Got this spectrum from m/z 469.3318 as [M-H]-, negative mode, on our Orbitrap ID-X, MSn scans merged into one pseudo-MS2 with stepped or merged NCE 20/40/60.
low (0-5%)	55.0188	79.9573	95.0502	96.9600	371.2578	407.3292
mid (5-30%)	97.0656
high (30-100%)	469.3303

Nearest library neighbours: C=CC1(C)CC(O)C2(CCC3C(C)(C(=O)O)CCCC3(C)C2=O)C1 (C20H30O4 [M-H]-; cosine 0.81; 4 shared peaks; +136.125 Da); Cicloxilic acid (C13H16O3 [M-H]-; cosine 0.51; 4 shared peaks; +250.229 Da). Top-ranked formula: C30H46O4. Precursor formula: C30H45O4-. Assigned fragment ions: 371.2578 C24H35O3-, 97.0656 C6H9O-, 55.0188 C3H3O-. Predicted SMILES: CC(=CCCC(CO)C1CCC2(C)C3=C(CCC12C)C1(C)CCC(=O)C(C)(C)C1CC3)C(=O)O.
